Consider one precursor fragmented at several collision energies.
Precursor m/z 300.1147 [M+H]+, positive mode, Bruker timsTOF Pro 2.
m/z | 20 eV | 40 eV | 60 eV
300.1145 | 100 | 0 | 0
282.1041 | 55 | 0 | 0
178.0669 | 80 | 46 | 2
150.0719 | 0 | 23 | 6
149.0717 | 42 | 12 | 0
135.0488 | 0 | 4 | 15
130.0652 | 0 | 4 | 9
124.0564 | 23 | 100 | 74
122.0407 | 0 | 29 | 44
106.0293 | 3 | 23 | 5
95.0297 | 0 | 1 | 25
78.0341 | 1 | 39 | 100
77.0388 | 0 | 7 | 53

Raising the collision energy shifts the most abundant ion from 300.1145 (C16H15FN3O2+) to 78.0341 (C5H4N+).
Fragments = 282.1041 C16H13FN3O+; 178.0669 C10H9FNO+; 150.0719 C9H9FN+; 135.0488 C8H6FN+; 124.0564 C7H7FN+; 122.0407 C7H5FN+; 95.0297 C6H4F+; 78.0341 C5H4N+
Formula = C16H14FN3O2
Smiles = O=C1C(NC(=O)c2ccccn2)CCN1c1ccccc1F
